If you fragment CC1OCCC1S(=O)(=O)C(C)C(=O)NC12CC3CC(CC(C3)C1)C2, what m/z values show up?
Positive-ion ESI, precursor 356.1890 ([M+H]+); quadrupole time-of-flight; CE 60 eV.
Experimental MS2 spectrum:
77.0399,8; 79.0555,13 C6H7+; 81.0709,5 C6H9+; 91.0552,6; 93.0710,25 C7H9+; 107.0864,20 C8H11+; 135.1177,100 C10H15+
CCS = 183.6
